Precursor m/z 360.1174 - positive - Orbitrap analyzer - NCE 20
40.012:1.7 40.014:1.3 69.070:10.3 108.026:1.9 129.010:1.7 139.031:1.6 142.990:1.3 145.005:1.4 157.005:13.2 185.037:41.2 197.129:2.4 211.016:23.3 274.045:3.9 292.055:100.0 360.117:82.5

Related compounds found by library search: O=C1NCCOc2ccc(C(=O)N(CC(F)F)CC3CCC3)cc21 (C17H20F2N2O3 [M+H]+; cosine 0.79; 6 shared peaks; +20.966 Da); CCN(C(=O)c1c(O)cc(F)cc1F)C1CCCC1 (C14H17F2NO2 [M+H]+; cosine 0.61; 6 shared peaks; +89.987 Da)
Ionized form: [M+H]+
Monoisotopic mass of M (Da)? 359.1100
Based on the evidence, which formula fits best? C17H20ClF2NO3
Which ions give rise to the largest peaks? 292.055 C12H13ClF2NO3+; 274.045 C12H11ClF2NO2+; 211.016 C10H8ClO3+; 185.037 C9H10ClO2+; 157.005 C7H6ClO2+; 69.070 C5H9+
Anyone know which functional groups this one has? amide; benzene ring; aryl chloride
Suggested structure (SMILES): O=C(c1cc(Cl)c2c(c1)OCCCO2)N(CC(F)F)CC1CCC1
